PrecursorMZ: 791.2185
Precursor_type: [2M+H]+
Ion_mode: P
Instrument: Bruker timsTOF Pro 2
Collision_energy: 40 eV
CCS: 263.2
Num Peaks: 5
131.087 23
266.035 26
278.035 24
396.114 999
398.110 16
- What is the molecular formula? C19H17N5O3S
- Substructure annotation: amide; sulfonamide; benzene ring; pyrrolidine
- Which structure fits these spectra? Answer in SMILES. O=C(c1nc2n(n1)-c1ccccc1S(=O)(=O)N2)N1CCCC1c1ccccc1
